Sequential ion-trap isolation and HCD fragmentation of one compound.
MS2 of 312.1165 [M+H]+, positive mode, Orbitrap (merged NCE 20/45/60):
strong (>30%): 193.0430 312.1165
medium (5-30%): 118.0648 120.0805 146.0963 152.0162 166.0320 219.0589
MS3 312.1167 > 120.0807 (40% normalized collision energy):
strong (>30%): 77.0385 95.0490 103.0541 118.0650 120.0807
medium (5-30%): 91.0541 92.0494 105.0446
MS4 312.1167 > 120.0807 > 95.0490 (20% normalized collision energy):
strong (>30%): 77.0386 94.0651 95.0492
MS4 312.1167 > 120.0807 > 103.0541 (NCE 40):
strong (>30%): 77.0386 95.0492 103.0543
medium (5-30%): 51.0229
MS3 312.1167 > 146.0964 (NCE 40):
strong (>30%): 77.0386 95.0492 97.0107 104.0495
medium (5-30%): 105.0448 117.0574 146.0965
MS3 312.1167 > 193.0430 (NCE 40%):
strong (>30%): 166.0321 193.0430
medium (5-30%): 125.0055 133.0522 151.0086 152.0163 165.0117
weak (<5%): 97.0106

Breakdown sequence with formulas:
C17H18N3OS+ -(C9H8N2OS)-> C8H10N+ -(H3N)-> C8H7+
C17H18N3OS+ -(C7H6N2OS)-> C10H12N+
C17H18N3OS+ -(C8H9N)-> C9H9N2OS+
- State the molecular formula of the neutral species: C17H17N3OS
- Propose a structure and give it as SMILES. Oc1ccc2nc(N3CCN(c4ccccc4)CC3)sc2c1
